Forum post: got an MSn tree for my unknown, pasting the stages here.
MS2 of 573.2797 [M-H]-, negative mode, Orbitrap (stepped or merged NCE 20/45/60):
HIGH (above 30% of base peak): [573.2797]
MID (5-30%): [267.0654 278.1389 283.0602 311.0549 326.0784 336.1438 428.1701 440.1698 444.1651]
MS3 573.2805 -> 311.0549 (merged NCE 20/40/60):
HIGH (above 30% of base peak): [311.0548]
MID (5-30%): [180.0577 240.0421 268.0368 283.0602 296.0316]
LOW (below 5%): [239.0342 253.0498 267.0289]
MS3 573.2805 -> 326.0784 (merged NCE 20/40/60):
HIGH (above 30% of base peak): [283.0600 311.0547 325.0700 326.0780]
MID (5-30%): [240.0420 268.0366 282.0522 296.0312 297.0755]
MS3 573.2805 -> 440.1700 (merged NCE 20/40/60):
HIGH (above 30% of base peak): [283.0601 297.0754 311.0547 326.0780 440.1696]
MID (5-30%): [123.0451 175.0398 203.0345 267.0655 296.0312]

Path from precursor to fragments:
C30H41N2O9- -(C12H27N2O3)-> C18H14O6-
C30H41N2O9- -(C6H15NO2)-> C24H26NO7-
Which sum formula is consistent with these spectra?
C30H42N2O9
In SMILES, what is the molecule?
CCc1c(O)cc(O)c(C(=O)c2ccc(OCCN3CCOCC3)c(OC)c2)c1CC(=O)N(CCOC)CCOC
